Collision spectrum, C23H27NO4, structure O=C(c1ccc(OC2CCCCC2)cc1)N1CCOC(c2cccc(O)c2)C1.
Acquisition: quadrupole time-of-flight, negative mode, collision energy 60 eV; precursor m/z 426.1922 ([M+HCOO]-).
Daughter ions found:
	178.0882   1.000 <C10H12NO2->
	298.1089   0.579 <C17H16NO4->
	92.0275   0.251 <C6H4O->
	93.0348   0.238 <C6H5O->
	148.0768   0.214 <C9H10NO->
	174.0553   0.214 <C10H8NO2->
	121.0296   0.167 <C7H5O2->
	120.0213   0.166 <C7H4O2->
	135.0458   0.115 <C8H7O2->
	266.0821   0.069 <C16H12NO3->
	132.0451   0.063 <C8H6NO->
	118.0292   0.040 <C7H4NO->
	134.0614   0.039 <C8H8NO->
	123.0443   0.038 <C7H7O2->
	160.0773   0.036 <C10H10NO->
CCS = 205.2
